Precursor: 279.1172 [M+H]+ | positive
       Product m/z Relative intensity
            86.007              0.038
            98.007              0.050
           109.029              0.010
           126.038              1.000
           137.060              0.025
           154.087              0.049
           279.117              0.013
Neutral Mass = 278.1089
Formula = C14H18N2O2S
Groups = amide, furan, thiazole
Smiles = CC(C)c1ccoc1C(=O)NC(C)(C)c1nccs1
Instrument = Bruker timsTOF Pro 2
Collision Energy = 20/40/60 eV combined
Ccs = 166.3
